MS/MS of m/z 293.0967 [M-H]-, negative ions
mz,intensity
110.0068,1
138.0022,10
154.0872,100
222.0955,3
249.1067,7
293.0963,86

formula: C14H18N2O3S
fragments: 249.1067 C13H17N2OS-; 154.0872 C8H12NO2-; 138.0022 C6H4NOS-
rdbe: 7
smiles: O=C(O)C1C2CCCC2CN1C(=O)CCc1cscn1
instrument: Bruker timsTOF Pro 2
collision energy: 20 eV
ccs: 170.1
